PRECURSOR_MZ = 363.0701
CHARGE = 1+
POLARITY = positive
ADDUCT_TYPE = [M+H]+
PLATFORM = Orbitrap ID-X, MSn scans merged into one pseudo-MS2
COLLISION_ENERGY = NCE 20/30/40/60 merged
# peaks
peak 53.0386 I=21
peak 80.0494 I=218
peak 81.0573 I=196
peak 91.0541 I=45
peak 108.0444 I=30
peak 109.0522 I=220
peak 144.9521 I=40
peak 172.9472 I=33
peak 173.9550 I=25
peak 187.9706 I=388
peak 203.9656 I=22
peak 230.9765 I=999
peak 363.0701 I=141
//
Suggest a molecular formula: C17H19BrN2O2. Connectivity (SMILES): CCC(C)(NC(=O)c1cc(=O)n(C)cc1Br)c1ccccc1.
